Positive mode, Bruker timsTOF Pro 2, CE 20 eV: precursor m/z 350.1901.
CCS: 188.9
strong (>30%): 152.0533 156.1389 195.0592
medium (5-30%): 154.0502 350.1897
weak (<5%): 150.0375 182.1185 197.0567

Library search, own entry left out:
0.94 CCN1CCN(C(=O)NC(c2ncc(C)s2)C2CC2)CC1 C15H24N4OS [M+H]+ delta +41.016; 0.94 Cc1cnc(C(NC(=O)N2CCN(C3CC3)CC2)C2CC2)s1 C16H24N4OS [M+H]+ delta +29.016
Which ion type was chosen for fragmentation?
[M+H]+
Elemental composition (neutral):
C18H27N3O2S
What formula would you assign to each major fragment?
195.0592 C9H11N2OS+, 156.1389 C9H18NO+, 152.0533 C8H10NS+
Assign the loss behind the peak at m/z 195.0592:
C9H17NO
SMILES:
Cc1cnc(C(NC(=O)N2CCC(C3CCCO3)CC2)C2CC2)s1
